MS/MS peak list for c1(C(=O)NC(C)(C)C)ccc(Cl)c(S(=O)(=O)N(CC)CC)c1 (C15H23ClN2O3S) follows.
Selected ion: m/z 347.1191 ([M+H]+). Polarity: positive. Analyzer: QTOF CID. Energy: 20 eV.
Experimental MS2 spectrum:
291.057 : 1000; 72.081 : 102; 263.026 : 58; 347.119 : 56
